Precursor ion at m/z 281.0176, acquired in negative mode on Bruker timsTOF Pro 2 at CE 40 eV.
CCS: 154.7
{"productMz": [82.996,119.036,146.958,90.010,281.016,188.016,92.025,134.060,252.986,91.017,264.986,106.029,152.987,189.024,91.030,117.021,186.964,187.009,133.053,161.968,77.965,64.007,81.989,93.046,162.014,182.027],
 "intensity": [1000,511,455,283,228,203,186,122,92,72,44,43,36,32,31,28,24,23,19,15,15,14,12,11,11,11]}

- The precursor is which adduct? [M-H]-
- Composition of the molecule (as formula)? C10H10N4O2S2
- What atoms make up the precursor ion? C10H9N4O2S2-
- For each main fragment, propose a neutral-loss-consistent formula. 146.958 C4H3O2S2-, 119.036 C5H3N4-, 82.996 C4H3S-
- To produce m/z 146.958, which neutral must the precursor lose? C6H6N4
- Annotated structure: CCn1ncc(C#N)c1NS(=O)(=O)c1cccs1
